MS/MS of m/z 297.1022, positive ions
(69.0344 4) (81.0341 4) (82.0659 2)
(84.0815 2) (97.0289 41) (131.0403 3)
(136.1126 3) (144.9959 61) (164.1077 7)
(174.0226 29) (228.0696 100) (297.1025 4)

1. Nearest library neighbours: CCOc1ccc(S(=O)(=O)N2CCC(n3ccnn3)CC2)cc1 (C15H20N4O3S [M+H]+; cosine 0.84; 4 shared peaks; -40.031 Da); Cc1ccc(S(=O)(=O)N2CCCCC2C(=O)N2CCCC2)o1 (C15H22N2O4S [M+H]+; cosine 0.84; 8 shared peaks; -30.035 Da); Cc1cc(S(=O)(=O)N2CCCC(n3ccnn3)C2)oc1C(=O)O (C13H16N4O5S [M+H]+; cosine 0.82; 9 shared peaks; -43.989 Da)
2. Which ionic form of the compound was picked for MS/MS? [M+H]+
3. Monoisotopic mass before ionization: 296.0943
4. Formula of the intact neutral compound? C12H16N4O3S
5. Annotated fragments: 228.0696 C10H14NO3S+; 174.0226 C6H8NO3S+; 144.9959 C5H5O3S+; 81.0341 C5H5O+; 69.0344 C4H5O+
6. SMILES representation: Cc1ccc(S(=O)(=O)N2CCCC(n3ccnn3)C2)o1
7. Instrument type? Bruker timsTOF Pro 2
8. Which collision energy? stepped 20/40/60 eV
9. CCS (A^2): 166.7
